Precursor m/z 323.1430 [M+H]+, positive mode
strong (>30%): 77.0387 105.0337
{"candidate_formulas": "C16H22N2O3S (+1.9 ppm), C14H27O4PS (-3.2 ppm), C16H22F4S (-6.6 ppm); 44 CHNOPSFCl formulas within 10 ppm", "formula": "C16H22N2O3S", "smiles": "O=C(c1ccccc1)N1CCCC(S(=O)(=O)N2CCCC2)C1", "instrument": "Bruker timsTOF Pro 2", "collision_energy": "60 eV", "ccs": "169.9"}
